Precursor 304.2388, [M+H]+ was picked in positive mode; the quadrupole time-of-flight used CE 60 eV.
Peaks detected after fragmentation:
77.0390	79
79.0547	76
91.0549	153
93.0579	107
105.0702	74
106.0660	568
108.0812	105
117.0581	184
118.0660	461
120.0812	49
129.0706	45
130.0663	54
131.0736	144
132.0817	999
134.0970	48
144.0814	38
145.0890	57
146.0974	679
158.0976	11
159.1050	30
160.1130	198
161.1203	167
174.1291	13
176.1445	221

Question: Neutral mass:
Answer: 303.2311
Question: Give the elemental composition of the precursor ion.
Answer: C18H30N3O+
Question: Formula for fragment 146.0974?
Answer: C10H12N+
Question: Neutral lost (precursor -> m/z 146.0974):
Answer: C8H18N2O
Question: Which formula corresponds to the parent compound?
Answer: C18H29N3O
Question: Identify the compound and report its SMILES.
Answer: CC(C)C(C)Nc1ccccc1CN1CCCC(C(N)=O)C1
Question: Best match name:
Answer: 1-({2-[(3-methylbutan-2-yl)amino]phenyl}methyl)piperidine-3-carboxamide
